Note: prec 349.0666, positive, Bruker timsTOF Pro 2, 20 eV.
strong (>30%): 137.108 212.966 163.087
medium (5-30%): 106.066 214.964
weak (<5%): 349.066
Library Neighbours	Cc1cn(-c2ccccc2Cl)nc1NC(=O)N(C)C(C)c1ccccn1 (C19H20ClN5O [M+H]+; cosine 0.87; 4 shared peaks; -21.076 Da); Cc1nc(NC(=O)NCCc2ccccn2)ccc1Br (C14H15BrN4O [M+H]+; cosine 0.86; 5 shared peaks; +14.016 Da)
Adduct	[M+H]+
Neutral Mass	348.0586
Formula	C15H17BrN4O
Fragments	212.966 C7H6BrN2O+, 163.087 C9H11N2O+, 137.108 C8H13N2+, 106.066 C7H8N+
Smiles	Cc1nc(NC(=O)N(C)C(C)c2ccccn2)ccc1Br
Name	3-(5-bromo-6-methylpyridin-2-yl)-1-methyl-1-[1-(pyridin-2-yl)ethyl]urea
